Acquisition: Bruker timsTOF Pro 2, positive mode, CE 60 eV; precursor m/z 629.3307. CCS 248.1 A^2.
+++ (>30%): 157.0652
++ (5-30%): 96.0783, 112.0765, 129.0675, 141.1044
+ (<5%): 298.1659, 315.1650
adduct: [2M+H]+
formula: C18H22N2O3
groups: amide, alcohol, benzene ring, piperidine
smiles: NC(=O)CC1(O)CCCN(C(=O)c2ccc3c(c2)CCC=C3)C1
name: 2-[1-(7,8-dihydronaphthalene-2-carbonyl)-3-hydroxypiperidin-3-yl]acetamide
